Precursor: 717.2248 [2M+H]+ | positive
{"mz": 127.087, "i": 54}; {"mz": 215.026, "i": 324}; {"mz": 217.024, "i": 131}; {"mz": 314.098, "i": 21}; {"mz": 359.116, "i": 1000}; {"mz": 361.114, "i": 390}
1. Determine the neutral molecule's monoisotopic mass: 358.1084
2. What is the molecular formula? C19H19ClN2O3
3. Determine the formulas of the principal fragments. 359.116 C19H20ClN2O3+; 215.026 C13H8ClO+; 127.087 C6H11N2O+
4. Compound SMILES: NC(=O)C1(O)CCN(C(=O)c2cc(-c3ccccc3)ccc2Cl)CC1
5. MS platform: Bruker timsTOF Pro 2
6. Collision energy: 40 eV
7. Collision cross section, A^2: 262.1
